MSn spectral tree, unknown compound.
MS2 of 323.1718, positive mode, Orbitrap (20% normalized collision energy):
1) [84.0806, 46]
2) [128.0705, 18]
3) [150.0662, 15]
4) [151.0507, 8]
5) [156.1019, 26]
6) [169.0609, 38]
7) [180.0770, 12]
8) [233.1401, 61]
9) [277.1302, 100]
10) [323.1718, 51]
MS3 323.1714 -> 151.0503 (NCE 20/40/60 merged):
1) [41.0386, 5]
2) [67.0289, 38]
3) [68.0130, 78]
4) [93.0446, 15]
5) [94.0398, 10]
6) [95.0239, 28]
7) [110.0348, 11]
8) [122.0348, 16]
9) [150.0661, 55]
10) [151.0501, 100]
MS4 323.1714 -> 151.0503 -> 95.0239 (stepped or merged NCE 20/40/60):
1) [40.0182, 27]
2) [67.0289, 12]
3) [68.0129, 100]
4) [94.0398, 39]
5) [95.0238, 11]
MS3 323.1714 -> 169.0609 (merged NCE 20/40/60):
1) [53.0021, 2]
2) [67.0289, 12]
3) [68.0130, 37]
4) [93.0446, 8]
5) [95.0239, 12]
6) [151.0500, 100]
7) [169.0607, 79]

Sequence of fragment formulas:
C15H23N4O4+ -(C8H16N2O2)-> C7H7N2O2+ -(C3H4O)-> C4H3N2O+
C15H23N4O4+ -(C8H14N2O)-> C7H9N2O3+
ADDUCT: [M+H]+
FORMULA: C15H22N4O4
SMILES: CCOC(=O)N1CCC(NC(=O)c2cc3n(n2)CCCO3)CC1
